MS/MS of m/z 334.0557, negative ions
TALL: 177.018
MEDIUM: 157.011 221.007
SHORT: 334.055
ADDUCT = [M-H]-
FORMULA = C16H14FNO4S
RDBE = 10
SMILES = O=C(O)C1COCCN1C(=O)c1ccc(-c2ccccc2F)s1
INSTRUMENT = Bruker timsTOF Pro 2
COLLISION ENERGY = stepped 20/40/60 eV
CCS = 192.8
